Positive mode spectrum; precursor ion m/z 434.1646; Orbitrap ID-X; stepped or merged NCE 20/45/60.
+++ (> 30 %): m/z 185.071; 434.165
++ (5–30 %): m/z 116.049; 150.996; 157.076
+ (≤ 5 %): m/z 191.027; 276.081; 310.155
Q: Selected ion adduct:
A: [M+H]+
Q: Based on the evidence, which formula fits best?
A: C23H23N5O2S
Q: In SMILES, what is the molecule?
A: Cn1nc(-c2ccccc2)cc1C(=O)N1CCCC(Cc2nc(-c3ccsc3)no2)C1
